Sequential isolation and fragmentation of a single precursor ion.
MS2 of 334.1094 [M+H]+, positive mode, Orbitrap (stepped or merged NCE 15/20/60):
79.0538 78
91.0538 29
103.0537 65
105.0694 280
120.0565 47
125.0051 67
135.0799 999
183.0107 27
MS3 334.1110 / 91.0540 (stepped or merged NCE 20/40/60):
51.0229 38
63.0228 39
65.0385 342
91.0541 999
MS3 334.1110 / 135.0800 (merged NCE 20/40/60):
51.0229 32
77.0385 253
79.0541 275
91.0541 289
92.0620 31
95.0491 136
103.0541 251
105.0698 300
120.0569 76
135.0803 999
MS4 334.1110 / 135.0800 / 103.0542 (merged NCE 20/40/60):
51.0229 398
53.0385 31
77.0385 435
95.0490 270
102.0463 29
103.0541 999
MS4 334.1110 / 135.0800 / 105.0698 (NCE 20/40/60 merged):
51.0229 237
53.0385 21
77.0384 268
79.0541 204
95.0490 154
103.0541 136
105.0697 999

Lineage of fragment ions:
C17H20NO4S+, minus C10H13NO4S gives C7H7+
C17H20NO4S+, minus C8H9NO3S gives C9H11O+, minus CH4O gives C8H7+
C17H20NO4S+, minus C8H9NO3S gives C9H11O+, minus CH2O gives C8H9+
- Elemental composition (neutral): C17H19NO4S
- Proposed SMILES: COc1ccc(C(C)NC(=O)COC(=O)c2sccc2C)cc1
